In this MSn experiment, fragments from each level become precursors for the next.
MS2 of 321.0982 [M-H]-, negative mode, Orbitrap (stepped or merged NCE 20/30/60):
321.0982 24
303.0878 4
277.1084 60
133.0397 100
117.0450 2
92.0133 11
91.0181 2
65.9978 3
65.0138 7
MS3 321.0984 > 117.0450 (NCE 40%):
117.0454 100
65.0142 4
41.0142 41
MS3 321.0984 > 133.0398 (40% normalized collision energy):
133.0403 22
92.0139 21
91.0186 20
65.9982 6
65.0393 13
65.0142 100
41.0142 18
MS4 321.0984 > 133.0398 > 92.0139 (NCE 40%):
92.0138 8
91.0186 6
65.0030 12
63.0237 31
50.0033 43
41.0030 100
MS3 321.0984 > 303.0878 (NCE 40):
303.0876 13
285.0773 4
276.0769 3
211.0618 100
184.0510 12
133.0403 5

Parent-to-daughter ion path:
C17H13N4O3- -(H2O)-> C17H11N4O2-
- Give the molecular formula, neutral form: C17H14N4O3
- What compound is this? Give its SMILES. O=C(O)c1ccccc1Nc1ccnc(Nc2cccc(O)c2)n1
- Known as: 4-anilinopyrimidine 8c
